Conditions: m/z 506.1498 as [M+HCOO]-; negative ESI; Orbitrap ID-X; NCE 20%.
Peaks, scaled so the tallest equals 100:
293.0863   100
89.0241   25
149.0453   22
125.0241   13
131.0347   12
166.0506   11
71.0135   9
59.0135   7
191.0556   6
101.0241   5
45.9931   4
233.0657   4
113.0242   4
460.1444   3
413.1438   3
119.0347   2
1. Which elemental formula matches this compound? C19H27NO12
2. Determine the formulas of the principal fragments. 293.0863 C11H17O9-; 149.0453 C5H9O5-; 89.0241 C3H5O3-
3. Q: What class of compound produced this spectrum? Organic oxygen compounds > Organooxygen compounds > Carbohydrates and carbohydrate conjugates
4. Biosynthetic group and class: Shikimates and Phenylpropanoids / Phenylethanoids (C6-C2) / Phenylethanoids
5. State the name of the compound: Thalictricoside
6. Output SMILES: O=[N+]([O-])CCc1ccc(OC2OC(COC3OCC(O)C(O)C3O)C(O)C(O)C2O)cc1
